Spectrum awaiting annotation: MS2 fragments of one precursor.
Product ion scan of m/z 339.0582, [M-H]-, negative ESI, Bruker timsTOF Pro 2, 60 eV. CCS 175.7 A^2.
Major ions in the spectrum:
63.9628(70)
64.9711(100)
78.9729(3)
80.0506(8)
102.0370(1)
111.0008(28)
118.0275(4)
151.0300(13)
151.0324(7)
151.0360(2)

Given [M-H]-, one obtains M = 339.0582 + 1.0073 = 340.0655 Da.
120 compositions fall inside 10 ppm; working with C15H17ClN2O3S (+1.9 ppm; RDBE 8).
Annotated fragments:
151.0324 C9H8Cl-, loss of C6H8N2O3S
111.0008 C6H4Cl-, loss of C9H12N2O3S
80.0506 C5H6N-, loss of C10H10ClNO3S
78.9729 HNO2S-, loss of C15H15ClNO
64.9711 HO2S-, loss of C15H15ClN2O
63.9628 O2S-, loss of C15H16ClN2O
What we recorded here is N-[(4-chlorophenyl)(cyclobutyl)methyl]-1-(1,2-oxazol-3-yl)methanesulfonamide, with formula C15H17ClN2O3S and SMILES O=S(=O)(Cc1ccon1)NC(c1ccc(Cl)cc1)C1CCC1.
